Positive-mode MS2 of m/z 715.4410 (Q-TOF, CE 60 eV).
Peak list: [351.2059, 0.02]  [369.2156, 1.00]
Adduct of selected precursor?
[2M+Na]+
Molecular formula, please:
C20H30N2O3
